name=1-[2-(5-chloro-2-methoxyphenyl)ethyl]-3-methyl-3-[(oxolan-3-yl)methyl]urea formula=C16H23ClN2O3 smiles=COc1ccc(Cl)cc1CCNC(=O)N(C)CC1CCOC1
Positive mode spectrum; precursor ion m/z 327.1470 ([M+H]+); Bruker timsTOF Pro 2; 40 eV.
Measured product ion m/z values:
67.0544 83 C5H7+
72.0444 30 C3H6NO+
83.0494 556 C5H7O+
85.0647 68 C5H9O+
98.0968 56 C6H12N+
103.0548 130 C8H7+
116.1078 999 C6H14NO+
133.0658 20 C9H9O+
134.0736 84
139.0306 32 C8H8Cl+
154.0188 180 C8H7ClO+
169.0424 579 C9H10ClO+
CCS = 171.9
